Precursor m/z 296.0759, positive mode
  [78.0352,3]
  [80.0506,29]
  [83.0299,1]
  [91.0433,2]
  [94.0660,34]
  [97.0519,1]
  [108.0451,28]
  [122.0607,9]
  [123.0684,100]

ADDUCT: [M+H]+
CANDIDATE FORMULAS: C12H8F3N5O (+1.8 ppm), C14H14FNO3S (+2.6 ppm), C10H14FNO8 (-5.8 ppm); 44 CHNOPSFCl formulas within 10 ppm
FORMULA: C14H14FNO3S
FRAGMENTS: 123.0684 C7H9NO+
SMILES: Cn1ccc(CS(=O)(=O)Cc2ccccc2F)cc1=O
INSTRUMENT: Bruker timsTOF Pro 2
COLLISION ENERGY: 60 eV
CCS: 167.0
